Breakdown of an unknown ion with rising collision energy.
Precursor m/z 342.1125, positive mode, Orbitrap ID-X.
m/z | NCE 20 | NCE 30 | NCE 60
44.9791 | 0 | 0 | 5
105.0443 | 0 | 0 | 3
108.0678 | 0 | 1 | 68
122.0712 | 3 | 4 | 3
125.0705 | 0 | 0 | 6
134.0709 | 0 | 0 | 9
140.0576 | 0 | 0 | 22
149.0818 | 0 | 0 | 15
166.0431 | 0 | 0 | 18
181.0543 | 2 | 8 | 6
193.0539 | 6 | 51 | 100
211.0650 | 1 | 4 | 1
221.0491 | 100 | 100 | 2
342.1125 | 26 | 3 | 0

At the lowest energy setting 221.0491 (C9H9N4OS+) is the base peak; at the highest, 193.0539 (C8H9N4S+) is.
Identify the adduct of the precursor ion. [M+H]+. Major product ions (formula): 221.0491 C9H9N4OS+, 193.0539 C8H9N4S+, 166.0431 C7H8N3S+, 149.0818 C7H9N4+. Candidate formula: C15H15N7OS. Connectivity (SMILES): Cc1cc(C)n2nc(SCC(=O)NN=Cc3cccnc3)nc2n1.
